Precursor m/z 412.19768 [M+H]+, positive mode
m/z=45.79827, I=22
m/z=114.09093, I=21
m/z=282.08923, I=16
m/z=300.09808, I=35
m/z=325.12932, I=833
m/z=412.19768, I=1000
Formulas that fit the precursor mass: C21H25N5O4 (-0.6 ppm), C16H26ClN9O2 (+1.5 ppm), C18H34FNO4S2 (-2.3 ppm), C18H32ClF2N3OS (-4.5 ppm), C19H30N3O5P (-4.6 ppm); 44 CHNOPSFCl formulas within 5 ppm. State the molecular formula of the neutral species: C21H25N5O4. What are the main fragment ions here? 325.12932 C17H17N4O3+. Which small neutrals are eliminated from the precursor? C4H9NO (morpholine) to 325.12932. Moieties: amide; tertiary amine; benzene ring; morpholine; pyrimidine. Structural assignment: C(CNC(=O)c1cn(C)c2c(=O)n(-c3ccc(C)cc3)c(=O)[nH]c12)N1CCOCC1. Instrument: Orbitrap ID-X. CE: NCE 20%.
